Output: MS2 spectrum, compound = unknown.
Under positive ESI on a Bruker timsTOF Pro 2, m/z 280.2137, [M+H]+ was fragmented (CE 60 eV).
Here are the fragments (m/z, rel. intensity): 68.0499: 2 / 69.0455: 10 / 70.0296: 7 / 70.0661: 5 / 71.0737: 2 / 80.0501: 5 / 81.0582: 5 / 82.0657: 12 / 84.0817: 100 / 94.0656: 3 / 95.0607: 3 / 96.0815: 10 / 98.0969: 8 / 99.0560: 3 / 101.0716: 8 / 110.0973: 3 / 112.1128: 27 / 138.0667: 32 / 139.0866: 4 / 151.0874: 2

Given [M+H]+, one obtains M = 280.2137 - 1.0073 = 279.2064 Da.
Formula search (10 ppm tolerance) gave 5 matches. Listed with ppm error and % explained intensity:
C14H25N5O +1.8 ppm, 100%
C11H26FN5O2 -2.3 ppm, 62%
C12H30N3O2P -4.1 ppm, 62%
C13H30ClN3O -4.7 ppm, 1%
C13H29NO5 +6.6 ppm, 1%
Fragment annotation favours C14H25N5O, with a +1.8 ppm error and RDBE of 5.
Top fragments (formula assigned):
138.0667 C6H8N3O+, loss of C8H18N2
112.1128 C7H14N+, loss of C7H12N4O
101.0716 C4H9N2O+, loss of C10H17N3
98.0969 C6H12N+, loss of C8H14N4O
96.0815 C6H10N+, loss of C8H16N4O
84.0817 C5H10N+, loss of C9H16N4O
82.0657 C5H8N+, loss of C9H18N4O
70.0296 C3H4NO+, loss of C11H22N4
69.0455 C3H5N2+, loss of C11H21N3O
Substructure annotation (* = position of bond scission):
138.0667 *C(=O)NCCn1ccnc1
112.1128 *CC1(N(C)C)CCC1
98.0969 *C1(N(C)C)CCC1
96.0815 *C1(N(C)C)CCC1
Formula C14H25N5O - structure CN(CC1(N(C)C)CCC1)C(=O)NCCn1ccnc1.
